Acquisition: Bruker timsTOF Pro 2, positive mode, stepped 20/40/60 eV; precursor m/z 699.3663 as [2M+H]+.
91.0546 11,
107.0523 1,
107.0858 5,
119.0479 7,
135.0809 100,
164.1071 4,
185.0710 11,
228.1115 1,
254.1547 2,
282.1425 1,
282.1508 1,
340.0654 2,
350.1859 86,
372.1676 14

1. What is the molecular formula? C21H23N3O2
2. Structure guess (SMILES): CCOc1ccccc1CN(C)C(=O)c1ccc(Cn2cccn2)cc1
